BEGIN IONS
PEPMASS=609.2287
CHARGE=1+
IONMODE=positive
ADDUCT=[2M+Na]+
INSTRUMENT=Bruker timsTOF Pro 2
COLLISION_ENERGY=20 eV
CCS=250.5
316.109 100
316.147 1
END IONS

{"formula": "C14H19N3O2S", "precursor_ion": "C28H38N6NaO4S2+", "fragments": "316.109 C14H19N3NaO2S+"}
